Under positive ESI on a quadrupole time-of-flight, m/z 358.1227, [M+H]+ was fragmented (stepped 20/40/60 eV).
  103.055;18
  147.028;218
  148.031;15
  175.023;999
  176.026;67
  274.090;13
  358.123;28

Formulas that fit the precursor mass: C18H19N3O3S (+2.0 ppm), C14H18F2N5O2P (-3.3 ppm), C14H21ClN5O2P (+9.2 ppm); 85 CHNOPSFCl formulas within 10 ppm. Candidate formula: C18H19N3O3S. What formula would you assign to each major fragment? 175.023 C10H7OS+; 147.028 C9H7S+. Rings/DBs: 11. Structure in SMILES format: COC1CC(c2nnc(C)o2)N(C(=O)c2sc3ccccc3c2C)C1.
